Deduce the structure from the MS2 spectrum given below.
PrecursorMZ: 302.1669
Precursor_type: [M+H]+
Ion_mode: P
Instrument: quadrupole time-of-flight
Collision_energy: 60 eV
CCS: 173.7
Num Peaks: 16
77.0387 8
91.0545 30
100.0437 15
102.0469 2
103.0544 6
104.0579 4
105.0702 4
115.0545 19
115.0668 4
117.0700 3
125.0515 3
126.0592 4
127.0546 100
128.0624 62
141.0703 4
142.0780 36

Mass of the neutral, [M+H]+ basis: 302.1669 - 1.0073 = 301.1596 Da
Candidate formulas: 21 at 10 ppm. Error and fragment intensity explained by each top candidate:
C19H24ClN -0.3 ppm, 90%
C17H20FN3O +1.9 ppm, 99%
C17H23N3S -5.5 ppm, 90%
C20H19N3 +5.7 ppm, 90%
C10H17F2N9 +7.1 ppm, 99%
In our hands C17H20FN3O and C10H17F2N9 covered the product ions equally; we went with C17H20FN3O (+1.9 ppm, RDBE 9).
Major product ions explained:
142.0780 C6H9FN3+, loss of C11H12O
128.0624 C5H7FN3+, loss of C12H14O
127.0546 C10H7+, loss of C7H14FN3O
115.0545 C9H7+, loss of C8H14FN3O
103.0544 C8H7+, loss of C9H14FN3O
91.0545 C7H7+, loss of C10H14FN3O
77.0387 C6H5+, loss of C11H16FN3O; phenyl
For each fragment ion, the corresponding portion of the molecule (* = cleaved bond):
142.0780 *Nc1ncnc(CC)c1F
127.0546 *C1CC(*)(c2ccccc2)C1
77.0387 *c1ccccc1
Identified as (1s,3s)-3-{[(6-ethyl-5-fluoropyrimidin-4-yl)amino]methyl}-3-phenylcyclobutan-1-ol (C17H20FN3O); SMILES: Fc1c(CC)ncnc1NCC1(c2ccccc2)CC(O)C1
Why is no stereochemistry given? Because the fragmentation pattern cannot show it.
